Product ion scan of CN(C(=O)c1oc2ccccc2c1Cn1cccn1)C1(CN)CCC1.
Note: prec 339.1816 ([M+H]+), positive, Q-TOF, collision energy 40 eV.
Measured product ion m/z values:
84.081:40 98.097:39 131.050:14 159.045:100 174.056:51 188.071:29 197.072:21 197.097:12 225.066:11 225.104:46 240.103:10 253.134:31
Ion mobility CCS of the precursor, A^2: 178.7
